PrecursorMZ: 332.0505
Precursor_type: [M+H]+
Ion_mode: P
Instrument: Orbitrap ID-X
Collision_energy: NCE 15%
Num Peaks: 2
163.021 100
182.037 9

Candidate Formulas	C15H7F6NO (+0.1 ppm), C17H14ClNO2S (-0.5 ppm), C12H14ClF4NOS (+3.5 ppm); 45 CHNOPSFCl formulas within 5 ppm
Formula	C17H14ClNO2S
Smiles	c1cccc(Cl)c1CC(=O)NCc1cc(-c2ccoc2)cs1
